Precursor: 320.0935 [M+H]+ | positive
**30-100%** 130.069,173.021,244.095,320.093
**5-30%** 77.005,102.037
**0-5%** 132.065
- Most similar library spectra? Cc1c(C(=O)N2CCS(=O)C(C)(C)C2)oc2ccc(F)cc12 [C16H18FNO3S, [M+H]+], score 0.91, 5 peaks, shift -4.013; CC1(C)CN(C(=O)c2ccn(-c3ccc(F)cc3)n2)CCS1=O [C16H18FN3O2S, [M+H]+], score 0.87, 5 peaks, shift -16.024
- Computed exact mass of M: 319.0854
- What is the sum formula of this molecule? C14H16F3NO2S
- Annotate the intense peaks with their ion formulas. 244.095 C12H13F3NO+; 173.021 C8H4F3O+; 130.069 C6H12NS+; 102.037 C4H8NS+; 77.005 C2H5OS+
- SMILES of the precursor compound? CC1(C)CN(C(=O)c2cccc(C(F)(F)F)c2)CCS1=O
- Which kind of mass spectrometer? Bruker timsTOF Pro 2
- Collision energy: 20 eV
- Collision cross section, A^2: 167.7
